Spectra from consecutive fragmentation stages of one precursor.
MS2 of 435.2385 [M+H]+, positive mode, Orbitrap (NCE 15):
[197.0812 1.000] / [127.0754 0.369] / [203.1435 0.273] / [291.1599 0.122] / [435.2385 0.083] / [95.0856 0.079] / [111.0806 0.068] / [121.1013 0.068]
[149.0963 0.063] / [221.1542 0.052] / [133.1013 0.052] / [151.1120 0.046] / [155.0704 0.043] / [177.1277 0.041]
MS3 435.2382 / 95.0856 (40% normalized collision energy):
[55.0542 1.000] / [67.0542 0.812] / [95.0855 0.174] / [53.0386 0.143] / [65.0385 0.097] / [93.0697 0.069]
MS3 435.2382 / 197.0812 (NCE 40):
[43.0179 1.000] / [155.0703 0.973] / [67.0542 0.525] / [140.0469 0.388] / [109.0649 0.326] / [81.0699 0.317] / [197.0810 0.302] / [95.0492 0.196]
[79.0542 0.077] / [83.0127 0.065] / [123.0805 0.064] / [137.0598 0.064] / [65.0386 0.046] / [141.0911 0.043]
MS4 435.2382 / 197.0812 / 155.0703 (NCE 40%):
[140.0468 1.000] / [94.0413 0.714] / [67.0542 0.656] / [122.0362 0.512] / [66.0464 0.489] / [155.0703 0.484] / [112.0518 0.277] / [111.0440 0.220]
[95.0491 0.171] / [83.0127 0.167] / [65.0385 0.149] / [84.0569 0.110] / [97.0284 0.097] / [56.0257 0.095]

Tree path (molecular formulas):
C24H35O7+, minus C17H24O7 gives C7H11+
C24H35O7+, minus C14H22O3 gives C10H13O4+, minus C2H2O gives C8H11O3+
Q: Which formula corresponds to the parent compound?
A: C24H34O7
Q: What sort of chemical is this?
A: Lipids and lipid-like molecules > Fatty Acyls > Fatty alcohols
Q: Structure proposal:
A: COc1c(C)c(C(C)(O)C(O)C(C)=CC(C)=CC2(C)OC(C)C3(C)OC23)oc(=O)c1C
Q: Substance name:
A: Verrucosidinol
